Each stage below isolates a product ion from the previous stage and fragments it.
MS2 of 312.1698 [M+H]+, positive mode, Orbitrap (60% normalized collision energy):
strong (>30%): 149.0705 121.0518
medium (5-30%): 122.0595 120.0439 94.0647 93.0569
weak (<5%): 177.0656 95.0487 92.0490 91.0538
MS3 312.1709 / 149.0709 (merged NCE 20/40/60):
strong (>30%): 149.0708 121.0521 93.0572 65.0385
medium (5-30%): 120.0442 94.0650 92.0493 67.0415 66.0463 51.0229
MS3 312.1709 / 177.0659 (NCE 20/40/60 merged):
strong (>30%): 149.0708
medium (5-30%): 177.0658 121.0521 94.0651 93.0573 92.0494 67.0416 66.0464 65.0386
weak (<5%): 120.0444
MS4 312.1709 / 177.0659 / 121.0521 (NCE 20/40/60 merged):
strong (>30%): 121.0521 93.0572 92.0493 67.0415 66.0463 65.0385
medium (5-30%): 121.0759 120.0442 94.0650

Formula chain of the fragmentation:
C18H22N3O2+, minus C10H13NO gives C8H9N2O+
C18H22N3O2+, minus C9H13N gives C9H9N2O2+, minus C2H2NO gives C7H7NO+
1. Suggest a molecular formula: C18H21N3O2
2. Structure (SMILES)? O=C(Cn1nc(C2CC2)ccc1=O)NCCCc1ccccc1
